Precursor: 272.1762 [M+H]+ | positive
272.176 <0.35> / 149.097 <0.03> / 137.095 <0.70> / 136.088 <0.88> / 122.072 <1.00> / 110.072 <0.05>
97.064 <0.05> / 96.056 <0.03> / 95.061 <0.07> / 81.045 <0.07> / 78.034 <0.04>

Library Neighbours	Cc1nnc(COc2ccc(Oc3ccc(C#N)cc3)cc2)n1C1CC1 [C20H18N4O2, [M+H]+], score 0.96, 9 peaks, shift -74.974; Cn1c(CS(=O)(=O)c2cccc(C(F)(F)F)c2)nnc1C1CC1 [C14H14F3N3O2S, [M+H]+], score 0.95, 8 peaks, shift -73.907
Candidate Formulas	C8H23ClFN7 (+0.6 ppm), C16H21N3O (+1.7 ppm), C14H26NO2P (-4.4 ppm), C10H23F2N3O3 (-6.7 ppm); 8 CHNOPSFCl formulas within 10 ppm
Formula	C16H21N3O
Fragments	137.095 C9H13O+; 136.088 C7H10N3+; 122.072 C6H8N3+; 110.072 C5H8N3+; 81.045 C4H5N2+
Smiles	Cc1ccc(C)c(OCc2nnc(C)n2C2CC2)c1C
Instrument	Bruker timsTOF Pro 2
Collision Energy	20/40/60 eV combined
Ccs	167.6
